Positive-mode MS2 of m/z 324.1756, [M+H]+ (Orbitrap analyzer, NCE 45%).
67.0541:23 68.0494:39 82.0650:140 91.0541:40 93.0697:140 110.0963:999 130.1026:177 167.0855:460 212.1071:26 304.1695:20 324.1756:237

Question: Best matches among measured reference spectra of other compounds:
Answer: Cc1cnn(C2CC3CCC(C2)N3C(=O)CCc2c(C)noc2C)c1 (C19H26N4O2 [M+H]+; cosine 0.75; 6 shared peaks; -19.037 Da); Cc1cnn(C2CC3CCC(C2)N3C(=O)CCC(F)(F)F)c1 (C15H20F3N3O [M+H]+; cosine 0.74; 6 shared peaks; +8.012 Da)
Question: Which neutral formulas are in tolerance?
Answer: C21H22FNO (-0.7 ppm), C24H21N (+2.9 ppm), C14H19F2N7 (+4.1 ppm), C16H25N3O2S (+4.9 ppm); 15 CHNOPSFCl formulas within 5 ppm
Question: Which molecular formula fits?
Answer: C21H22FNO
Question: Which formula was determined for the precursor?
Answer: C21H23FNO+
Question: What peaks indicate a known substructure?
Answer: 91.0541 = benzyl/tropylium
Question: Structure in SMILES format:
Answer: O=C(Cc1ccc(-c2ccccc2)cc1)N1C2CCC1CC(F)C2
